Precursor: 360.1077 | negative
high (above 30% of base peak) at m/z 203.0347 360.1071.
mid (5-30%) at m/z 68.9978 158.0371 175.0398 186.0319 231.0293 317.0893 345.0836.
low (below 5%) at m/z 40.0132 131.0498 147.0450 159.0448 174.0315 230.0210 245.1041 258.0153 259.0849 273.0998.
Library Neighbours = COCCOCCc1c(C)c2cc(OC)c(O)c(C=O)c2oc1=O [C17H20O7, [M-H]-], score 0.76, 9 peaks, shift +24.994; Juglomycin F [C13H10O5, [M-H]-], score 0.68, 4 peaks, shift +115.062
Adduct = [M-H]-
Formula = C18H19NO7
Precursor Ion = C18H18NO7-
Neutral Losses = CH3 (a methyl radical) to 345.0836
Smiles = COc1cc2c(C)c(CC(=O)N3CCOCC3)c(=O)oc2c(C=O)c1O
Name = 7-Hydroxy-6-methoxy-4-methyl-3-(2-morpholino-2-oxoethyl)-2-oxo-2H-chromene-8-carbaldehyde
Instrument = Orbitrap ID-X
Collision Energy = merged NCE 20/45/60
